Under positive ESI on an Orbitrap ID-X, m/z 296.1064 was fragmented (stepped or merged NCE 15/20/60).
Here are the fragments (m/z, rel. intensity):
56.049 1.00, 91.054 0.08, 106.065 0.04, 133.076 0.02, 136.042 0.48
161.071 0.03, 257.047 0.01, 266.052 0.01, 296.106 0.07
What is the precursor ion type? [M+H]+
Molecular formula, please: C13H17N3O3S
What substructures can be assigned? primary amine, benzene ring
Translate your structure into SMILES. CS(=O)(=O)CCC(N)c1nc(Cc2ccccc2)no1
